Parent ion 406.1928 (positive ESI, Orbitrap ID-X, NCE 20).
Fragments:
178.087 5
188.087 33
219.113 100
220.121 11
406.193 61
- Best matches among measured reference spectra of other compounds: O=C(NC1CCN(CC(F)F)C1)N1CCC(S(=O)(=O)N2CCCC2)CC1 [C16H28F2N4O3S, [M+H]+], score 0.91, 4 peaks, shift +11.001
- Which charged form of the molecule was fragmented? [M+H]+
- Based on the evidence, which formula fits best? C24H24FN3O2
- What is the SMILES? Fc1ccc(-c2cncc(CN3CCN(c4cccc5c4OCCO5)CC3)c2)cc1
- Can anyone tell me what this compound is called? Adoprazine
